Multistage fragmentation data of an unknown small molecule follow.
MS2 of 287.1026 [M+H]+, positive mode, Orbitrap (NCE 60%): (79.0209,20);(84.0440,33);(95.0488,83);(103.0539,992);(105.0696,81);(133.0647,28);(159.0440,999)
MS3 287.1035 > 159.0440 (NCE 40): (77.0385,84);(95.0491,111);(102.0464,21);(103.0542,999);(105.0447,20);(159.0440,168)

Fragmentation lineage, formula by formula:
C15H15N2O4+ -(C5H8N2O2)-> C10H7O2+
Elemental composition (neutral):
C15H14N2O4
Give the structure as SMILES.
Cc1ccc2oc(C(=O)NC3CCC(=O)NC3=O)cc2c1
